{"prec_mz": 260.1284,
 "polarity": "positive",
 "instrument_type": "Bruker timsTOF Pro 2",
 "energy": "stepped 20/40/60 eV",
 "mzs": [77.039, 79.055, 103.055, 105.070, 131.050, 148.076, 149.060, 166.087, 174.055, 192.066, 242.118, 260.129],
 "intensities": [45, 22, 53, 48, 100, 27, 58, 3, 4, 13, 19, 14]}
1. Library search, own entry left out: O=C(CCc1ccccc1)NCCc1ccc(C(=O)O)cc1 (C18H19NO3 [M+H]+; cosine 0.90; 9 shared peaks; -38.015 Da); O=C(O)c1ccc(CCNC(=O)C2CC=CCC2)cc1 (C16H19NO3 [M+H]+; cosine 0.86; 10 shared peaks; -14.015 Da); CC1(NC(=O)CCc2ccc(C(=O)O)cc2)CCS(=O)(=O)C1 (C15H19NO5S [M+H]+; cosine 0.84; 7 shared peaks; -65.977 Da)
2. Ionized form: [M+H]+
3. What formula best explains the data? C15H17NO3
4. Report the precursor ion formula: C15H18NO3+
5. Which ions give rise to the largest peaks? 242.118 C15H16NO2+, 149.060 C9H9O2+, 148.076 C9H10NO+, 131.050 C9H7O+, 105.070 C8H9+, 103.055 C8H7+, 79.055 C6H7+, 77.039 C6H5+
6. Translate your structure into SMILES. O=C(O)c1ccc(CCNC(=O)C2CC=CC2)cc1
